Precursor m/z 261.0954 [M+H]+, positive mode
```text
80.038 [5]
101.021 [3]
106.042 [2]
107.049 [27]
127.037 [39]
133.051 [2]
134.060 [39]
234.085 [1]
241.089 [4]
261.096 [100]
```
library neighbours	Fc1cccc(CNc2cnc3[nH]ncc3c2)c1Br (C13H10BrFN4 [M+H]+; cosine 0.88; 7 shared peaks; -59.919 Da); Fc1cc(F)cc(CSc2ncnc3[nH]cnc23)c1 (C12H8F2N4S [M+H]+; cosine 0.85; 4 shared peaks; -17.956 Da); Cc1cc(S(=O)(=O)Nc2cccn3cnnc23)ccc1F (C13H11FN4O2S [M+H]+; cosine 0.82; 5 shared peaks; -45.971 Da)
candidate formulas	C13H10F2N4 (+3.0 ppm), C6H18FN4O2PS (+3.5 ppm), C9H15F3O5 (+3.7 ppm); 26 CHNOPSFCl formulas within 10 ppm
formula	C13H10F2N4
precursor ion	C13H11F2N4+
fragments	241.089 C13H10FN4+, 134.060 C6H6N4+, 127.037 C7H5F2+
smiles	Fc1cccc(F)c1CNc1cnc2[nH]ncc2c1
instrument	Bruker timsTOF Pro 2
collision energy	20/40/60 eV combined
ccs	157.3
